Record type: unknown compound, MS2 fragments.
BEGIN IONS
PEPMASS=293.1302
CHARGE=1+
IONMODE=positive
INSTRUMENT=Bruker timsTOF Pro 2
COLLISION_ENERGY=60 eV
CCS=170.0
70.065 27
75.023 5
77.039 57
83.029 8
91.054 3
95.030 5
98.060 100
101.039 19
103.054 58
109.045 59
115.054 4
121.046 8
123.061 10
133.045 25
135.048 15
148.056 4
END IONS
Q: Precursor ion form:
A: [M+H]+
Q: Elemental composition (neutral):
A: C15H17FN2O3
Q: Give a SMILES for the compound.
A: CN1C(=O)CCC1C(=O)NC1(c2ccccc2F)COC1
